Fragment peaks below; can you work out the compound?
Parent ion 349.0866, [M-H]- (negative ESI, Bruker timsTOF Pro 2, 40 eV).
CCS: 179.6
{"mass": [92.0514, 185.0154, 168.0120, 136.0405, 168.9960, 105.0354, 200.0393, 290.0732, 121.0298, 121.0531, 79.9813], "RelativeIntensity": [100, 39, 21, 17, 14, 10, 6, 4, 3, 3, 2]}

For [M-H]- the neutral molecule weighs 349.0866 + 1.0073 = 350.0939.
Formula: C16H18N2O5S, +0.7 ppm, RDBE 9 (one of 111 candidates at 10 ppm).
Diagnostic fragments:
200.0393 C8H10NO3S-, loss of C8H7NO2
185.0154 C7H7NO3S-, loss of C9H10NO2
168.9960 C7H5O3S-, loss of C9H12N2O2
168.0120 C7H6NO2S-, loss of C9H11NO3
136.0405 C7H6NO2-, loss of C9H11NO3S
105.0354 C7H5O-, loss of C9H12N2O4S
92.0514 C6H6N-, loss of C10H11NO5S
The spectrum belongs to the C16H18N2O5S compound COc1ccc(C)cc1S(=O)(=O)NCCc1cccc(C(=O)O)n1.
